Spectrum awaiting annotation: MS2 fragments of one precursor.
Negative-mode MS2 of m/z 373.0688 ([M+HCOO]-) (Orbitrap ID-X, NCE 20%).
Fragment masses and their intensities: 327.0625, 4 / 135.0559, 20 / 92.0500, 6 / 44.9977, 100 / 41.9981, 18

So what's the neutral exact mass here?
328.0704
Give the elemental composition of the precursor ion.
C18H17N2O3S2-
Assign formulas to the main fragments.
135.0559 C7H7N2O-, 92.0500 C6H6N-, 41.9981 CNO-
Which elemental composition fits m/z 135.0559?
C7H7N2O-
What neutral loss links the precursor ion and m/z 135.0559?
C11H10O2S2
Diagnostic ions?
41.9981 = cyanate
Best-fit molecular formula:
C17H16N2OS2
Rings/DBs:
11
Substructure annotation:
urea; benzene ring; thiophene
Resolved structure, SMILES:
O=C(NCCc1ccc(-c2cccs2)s1)Nc1ccccc1
Which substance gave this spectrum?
3-(2-{[2,2'-bithiophene]-5-yl}ethyl)-1-phenylurea
